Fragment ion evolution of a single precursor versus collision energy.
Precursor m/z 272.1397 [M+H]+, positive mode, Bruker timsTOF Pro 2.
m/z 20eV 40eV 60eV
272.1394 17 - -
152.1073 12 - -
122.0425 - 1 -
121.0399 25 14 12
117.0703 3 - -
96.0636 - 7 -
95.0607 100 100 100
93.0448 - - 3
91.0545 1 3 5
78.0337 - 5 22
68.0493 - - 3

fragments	152.1073 C9H14NO+; 121.0399 C6H5N2O+; 95.0607 C5H7N2+; 78.0337 C5H4N+
formula	C15H17N3O2
smiles	N(C(=O)NC(CO)Cc1ccccc1)c1ccncc1
name	3-[(2S)-1-hydroxy-3-phenylpropan-2-yl]-1-(pyridin-4-yl)urea
